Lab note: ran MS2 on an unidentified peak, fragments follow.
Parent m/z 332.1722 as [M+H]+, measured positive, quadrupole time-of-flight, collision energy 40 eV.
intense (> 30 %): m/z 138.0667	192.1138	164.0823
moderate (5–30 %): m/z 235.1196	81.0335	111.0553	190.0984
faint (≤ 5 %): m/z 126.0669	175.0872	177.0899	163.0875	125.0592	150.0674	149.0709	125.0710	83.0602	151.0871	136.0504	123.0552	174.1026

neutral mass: 331.1644
precursor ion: C16H22N5O3+
fragments: 235.1196 C11H15N4O2+, 192.1138 C10H14N3O+, 164.0823 C8H10N3O+, 138.0667 C6H8N3O+, 81.0335 C5H5O+
formula: C16H21N5O3
smiles: Cn1ccnc(N2CCC(NC(=O)NCc3ccoc3)CC2)c1=O
